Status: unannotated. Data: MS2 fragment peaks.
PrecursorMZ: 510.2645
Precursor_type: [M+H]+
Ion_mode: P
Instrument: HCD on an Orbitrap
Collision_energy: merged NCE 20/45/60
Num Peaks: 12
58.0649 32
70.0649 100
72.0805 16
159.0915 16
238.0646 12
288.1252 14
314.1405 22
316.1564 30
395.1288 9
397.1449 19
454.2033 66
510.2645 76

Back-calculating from [M+H]+, 510.2645 - 1.0073 yields a neutral mass of 509.2572 Da.
Even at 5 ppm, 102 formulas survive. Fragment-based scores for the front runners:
C26H35N7O2S -0.1 ppm, 100%
C26H41ClN3O3P -0.4 ppm, 97%
C27H41Cl2N3O2 -0.7 ppm, 97%
C34H31N5 -1.4 ppm, 100%
C21H38F3N7S2 -2.0 ppm, 97%
Both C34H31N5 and C26H35N7O2S rationalize the MS/MS pattern to the same extent, and the correct formula is C26H35N7O2S (-0.1 ppm, RDBE 13).
Working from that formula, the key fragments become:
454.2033 C22H28N7O2S+, loss of butene (C4H8)
397.1449 C19H21N6O2S+, loss of C7H15N
316.1564 C19H18N5+, loss of C7H18N2O2S
314.1405 C19H16N5+, loss of C7H20N2O2S
159.0915 C10H11N2+, loss of C16H25N5O2S
70.0649 C4H8N+, loss of C22H28N6O2S
58.0649 C3H8N+, loss of C23H28N6O2S
Final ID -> Cc1cnc(Nc2ccc(N3CCN(C)CC3)cc2)nc1Nc1cccc(S(=O)(=O)NC(C)(C)C)c1 | C26H35N7O2S
Superclass/class: Organoheterocyclic compounds > Diazinanes > Piperazines
